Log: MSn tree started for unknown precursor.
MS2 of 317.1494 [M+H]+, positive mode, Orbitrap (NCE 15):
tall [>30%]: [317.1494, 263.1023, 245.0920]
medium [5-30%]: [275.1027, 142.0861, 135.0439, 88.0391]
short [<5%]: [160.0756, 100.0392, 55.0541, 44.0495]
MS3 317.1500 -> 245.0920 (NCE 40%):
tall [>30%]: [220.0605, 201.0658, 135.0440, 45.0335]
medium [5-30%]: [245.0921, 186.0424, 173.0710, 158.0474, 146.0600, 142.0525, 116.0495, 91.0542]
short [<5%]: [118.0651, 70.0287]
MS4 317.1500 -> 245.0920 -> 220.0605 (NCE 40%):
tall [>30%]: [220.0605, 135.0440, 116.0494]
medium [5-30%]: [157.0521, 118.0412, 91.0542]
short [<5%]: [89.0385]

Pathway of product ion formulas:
C17H21N2O4+ -(C4H8O)-> C13H13N2O3+
formula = C17H20N2O4
smiles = COc1ccccc1-c1cc(C(=O)N2CCOCCC2C)no1
